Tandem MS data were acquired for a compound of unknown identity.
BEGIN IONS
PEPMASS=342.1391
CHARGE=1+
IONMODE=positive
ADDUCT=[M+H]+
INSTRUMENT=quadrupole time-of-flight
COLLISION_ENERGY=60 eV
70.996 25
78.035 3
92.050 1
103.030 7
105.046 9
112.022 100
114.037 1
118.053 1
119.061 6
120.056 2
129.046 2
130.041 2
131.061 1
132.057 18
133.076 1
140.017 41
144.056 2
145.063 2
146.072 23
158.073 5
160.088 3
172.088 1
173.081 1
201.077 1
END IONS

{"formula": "C17H19N5OS", "smiles": "Cc1nc(C)c(C(=O)N2CCCN(c3ncccc3C#N)CC2)s1"}
